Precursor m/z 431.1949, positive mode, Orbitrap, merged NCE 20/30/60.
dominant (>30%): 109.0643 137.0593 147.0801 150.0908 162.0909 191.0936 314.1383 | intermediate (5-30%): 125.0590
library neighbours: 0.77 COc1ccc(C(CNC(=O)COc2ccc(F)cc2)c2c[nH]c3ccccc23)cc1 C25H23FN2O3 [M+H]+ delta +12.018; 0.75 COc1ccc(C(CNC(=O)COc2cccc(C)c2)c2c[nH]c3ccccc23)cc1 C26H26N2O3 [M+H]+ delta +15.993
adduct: [M+H]+
formula: C26H26N2O4
fragments: 314.1383 C18H20NO4+; 191.0936 C11H13NO2+; 162.0909 C10H12NO+
smiles: COc1ccc(OCC(=O)NCC(c2ccc(OC)cc2)c2c[nH]c3ccccc23)cc1
